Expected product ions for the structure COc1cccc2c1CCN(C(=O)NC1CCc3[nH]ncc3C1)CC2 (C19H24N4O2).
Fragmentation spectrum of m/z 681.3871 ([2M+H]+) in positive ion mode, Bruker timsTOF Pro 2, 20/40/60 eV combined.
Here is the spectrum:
Mass, I(rel), label
121.075, 0.03, C7H9N2+
161.096, 0.07, C11H13O+
178.123, 0.45, C11H16NO+
204.102, 0.37, C12H14NO2+
294.068, 0.17, 
341.197, 1.00, C19H25N4O2+
Ion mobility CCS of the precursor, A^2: 258.8
